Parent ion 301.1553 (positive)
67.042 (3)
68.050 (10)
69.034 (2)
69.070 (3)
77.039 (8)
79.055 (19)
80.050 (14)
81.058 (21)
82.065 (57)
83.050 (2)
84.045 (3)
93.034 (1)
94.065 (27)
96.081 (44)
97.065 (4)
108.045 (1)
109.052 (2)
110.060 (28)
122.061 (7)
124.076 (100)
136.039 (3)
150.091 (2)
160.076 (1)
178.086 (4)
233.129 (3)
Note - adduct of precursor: [M+H]+. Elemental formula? C17H20N2O3. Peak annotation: 124.076 C7H10NO+, 110.060 C6H8NO+, 96.081 C6H10N+, 94.065 C6H8N+, 82.065 C5H8N+. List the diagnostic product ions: 77.039 = phenyl. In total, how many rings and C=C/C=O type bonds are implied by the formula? 9. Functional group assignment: amide; benzene ring. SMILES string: CC(C)c1cnc(COc2cccc(NC(=O)C3CC3)c2)o1. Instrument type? Bruker timsTOF Pro 2. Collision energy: 40 eV. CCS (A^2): 172.2.
